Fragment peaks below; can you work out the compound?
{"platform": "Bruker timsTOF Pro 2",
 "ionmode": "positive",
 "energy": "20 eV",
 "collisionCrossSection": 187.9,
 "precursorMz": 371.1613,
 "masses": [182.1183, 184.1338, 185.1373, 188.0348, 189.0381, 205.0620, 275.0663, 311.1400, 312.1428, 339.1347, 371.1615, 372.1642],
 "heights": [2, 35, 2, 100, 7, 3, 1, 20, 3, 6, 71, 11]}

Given [M+H]+, one obtains M = 371.1613 - 1.0073 = 370.1540 Da.
Mass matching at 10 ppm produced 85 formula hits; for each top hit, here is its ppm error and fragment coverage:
C13H22N8O3S +1.3 ppm, 84%
C11H24F2N8S2 +1.8 ppm, 53%
C20H22N2O5 +3.1 ppm, 86%
C18H24F2N2O2S +3.7 ppm, 86%
C10H20F2N8O5 +4.2 ppm, 38%
Fragment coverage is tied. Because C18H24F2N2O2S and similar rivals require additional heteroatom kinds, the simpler C20H22N2O5 is chosen (+3.1 ppm; RDBE 11).
Identify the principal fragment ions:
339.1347 C19H19N2O4+, loss of methanol (CH4O)
311.1400 C18H19N2O3+, loss of C2H4O2
188.0348 C10H6NO3+, loss of C10H17NO2
184.1338 C10H18NO2+, loss of C10H5NO3
Interpreted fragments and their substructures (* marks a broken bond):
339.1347 *C(=O)C1CC2CCCCC2N1C(=O)c1ccc(-c2ccco2)[nH]c1=O
311.1400 *C1CC2CCCCC2N1C(=O)c1ccc(-c2ccco2)[nH]c1=O
188.0348 *C(=O)c1ccc(-c2ccco2)[nH]c1=O
184.1338 *N1C(C(=O)OC)CC2CCCCC21
In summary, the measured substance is COC(=O)C1CC2CCCCC2N1C(=O)c1ccc(-c2ccco2)[nH]c1=O, of composition C20H22N2O5.
